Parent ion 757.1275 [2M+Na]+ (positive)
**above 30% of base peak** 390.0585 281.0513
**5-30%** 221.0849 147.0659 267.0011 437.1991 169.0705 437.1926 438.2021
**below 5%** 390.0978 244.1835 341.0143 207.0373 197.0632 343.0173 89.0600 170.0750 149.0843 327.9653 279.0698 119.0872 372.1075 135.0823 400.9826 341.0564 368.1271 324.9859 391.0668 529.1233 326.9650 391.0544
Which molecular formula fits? C17H15F2NO4S
Suggested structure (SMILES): Cc1ccc(S(=O)(=O)N2CCCc3c(F)cc(F)cc32)cc1C(=O)O
Instrument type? Bruker timsTOF Pro 2
CE: 60 eV
Collision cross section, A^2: 249.2
